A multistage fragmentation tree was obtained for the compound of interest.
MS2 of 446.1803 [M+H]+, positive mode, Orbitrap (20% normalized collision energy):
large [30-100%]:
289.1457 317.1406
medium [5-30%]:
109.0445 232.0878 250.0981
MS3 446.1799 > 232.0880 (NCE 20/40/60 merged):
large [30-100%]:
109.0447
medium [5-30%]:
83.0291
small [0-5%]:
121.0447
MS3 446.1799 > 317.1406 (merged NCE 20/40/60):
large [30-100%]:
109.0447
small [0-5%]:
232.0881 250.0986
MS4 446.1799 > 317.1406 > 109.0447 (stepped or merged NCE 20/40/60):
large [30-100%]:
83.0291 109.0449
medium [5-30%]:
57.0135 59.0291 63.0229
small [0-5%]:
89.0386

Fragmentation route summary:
C22H23F3N5O2+ -(C10H12F2N2O)-> C12H11FN3O+
C22H23F3N5O2+ -(C6H5F2N)-> C16H18FN4O2+ -(C9H12N4O2)-> C7H6F+
1. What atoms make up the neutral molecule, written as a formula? C22H22F3N5O2
2. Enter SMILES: CCc1c(C(=O)N(CC)CC(=O)Nc2c(F)cccc2F)nnn1Cc1ccc(F)cc1
